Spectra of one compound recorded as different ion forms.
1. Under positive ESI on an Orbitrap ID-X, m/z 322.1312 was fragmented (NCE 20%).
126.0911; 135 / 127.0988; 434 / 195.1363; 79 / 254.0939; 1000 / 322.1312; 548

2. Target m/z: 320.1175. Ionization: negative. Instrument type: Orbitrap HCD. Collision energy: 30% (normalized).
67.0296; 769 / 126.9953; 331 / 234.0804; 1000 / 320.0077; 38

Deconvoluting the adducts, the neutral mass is 321.1239 from 322.1312 as [M+H]+, 321.1248 from 320.1175 as [M-H]-.
1. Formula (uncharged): C16H20ClN3O2
2. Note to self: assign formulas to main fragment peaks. from the [M+H]+ precursor, 254.0939 C13H17ClNO2+; 195.1363 C10H17N3O+; 127.0988 C7H13NO+; 126.0911 C7H12NO+
3. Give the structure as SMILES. CC(C)(Oc1ccc(Cl)cc1)C(=O)NCCCn1ccnc1
